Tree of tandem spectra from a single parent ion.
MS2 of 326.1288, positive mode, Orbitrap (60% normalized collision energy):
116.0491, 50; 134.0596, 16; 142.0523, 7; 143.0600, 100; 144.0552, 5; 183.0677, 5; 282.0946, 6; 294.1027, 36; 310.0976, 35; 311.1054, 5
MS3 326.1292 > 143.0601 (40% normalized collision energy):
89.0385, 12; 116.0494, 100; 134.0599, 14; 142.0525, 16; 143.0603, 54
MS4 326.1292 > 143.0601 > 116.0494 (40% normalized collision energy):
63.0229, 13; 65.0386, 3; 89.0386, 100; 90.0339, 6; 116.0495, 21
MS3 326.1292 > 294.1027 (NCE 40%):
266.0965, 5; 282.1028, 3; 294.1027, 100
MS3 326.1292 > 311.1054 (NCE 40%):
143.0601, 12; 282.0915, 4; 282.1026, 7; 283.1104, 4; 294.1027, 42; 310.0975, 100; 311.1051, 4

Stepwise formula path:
C21H16N3O+ -(CH4O)-> C20H12N3+
C21H16N3O+ -(CH3)-> C20H13N3O+
Q: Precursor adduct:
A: [M+H]+
Q: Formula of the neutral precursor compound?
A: C21H15N3O
Q: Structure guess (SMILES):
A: COc1ccc2ccccc2c1-c1nnc2ccc3ccccc3n12
